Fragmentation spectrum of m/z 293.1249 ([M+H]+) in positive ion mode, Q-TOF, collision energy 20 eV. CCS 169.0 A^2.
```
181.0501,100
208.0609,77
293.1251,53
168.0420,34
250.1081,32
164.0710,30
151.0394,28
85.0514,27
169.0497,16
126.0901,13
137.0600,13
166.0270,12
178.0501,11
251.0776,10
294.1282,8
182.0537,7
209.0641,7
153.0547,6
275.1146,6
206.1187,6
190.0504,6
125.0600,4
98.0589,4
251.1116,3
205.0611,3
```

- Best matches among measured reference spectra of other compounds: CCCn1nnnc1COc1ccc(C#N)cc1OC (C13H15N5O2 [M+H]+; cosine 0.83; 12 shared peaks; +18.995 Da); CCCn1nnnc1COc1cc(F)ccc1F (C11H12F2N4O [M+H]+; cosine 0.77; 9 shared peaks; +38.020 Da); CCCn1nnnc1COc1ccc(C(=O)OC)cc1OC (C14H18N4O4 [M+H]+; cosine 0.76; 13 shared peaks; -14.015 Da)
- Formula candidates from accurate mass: C13H22ClFN2S (0.0 ppm), C13H16N4O4 (+1.6 ppm), C12H21ClN2O4 (-4.7 ppm), C14H17FN4S (+6.3 ppm), C11H13FN8O (-6.9 ppm); 26 CHNOPSFCl formulas within 10 ppm
- Formula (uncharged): C13H16N4O4
- Proposed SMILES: O(Cc1nnnn1CCC)c1ccc(C(=O)O)cc1OC
